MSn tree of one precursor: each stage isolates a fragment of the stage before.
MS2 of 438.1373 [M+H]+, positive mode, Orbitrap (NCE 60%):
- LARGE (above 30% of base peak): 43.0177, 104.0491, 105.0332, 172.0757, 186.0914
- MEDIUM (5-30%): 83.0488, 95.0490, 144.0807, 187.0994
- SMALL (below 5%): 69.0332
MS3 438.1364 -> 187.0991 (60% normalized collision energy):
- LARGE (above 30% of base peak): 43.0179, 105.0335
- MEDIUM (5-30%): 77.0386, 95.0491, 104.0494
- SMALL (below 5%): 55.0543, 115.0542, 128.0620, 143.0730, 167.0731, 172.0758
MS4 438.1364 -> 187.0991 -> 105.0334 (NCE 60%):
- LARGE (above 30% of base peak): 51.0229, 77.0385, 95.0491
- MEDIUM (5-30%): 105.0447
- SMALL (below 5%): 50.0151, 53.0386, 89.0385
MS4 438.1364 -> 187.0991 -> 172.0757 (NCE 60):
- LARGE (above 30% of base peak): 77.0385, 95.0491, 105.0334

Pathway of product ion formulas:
C24H24NO5S+ -(C12H11O4S)-> C12H13NO+ -(CH3)-> C11H10NO+
Formula	C24H23NO5S
Class	Organoheterocyclic compounds > Azoles > Oxazoles
Smiles	COC(Cc1ccc(OCCc2nc(-c3ccccc3)oc2C)c2ccsc12)C(=O)O
Name	Aleglitazar
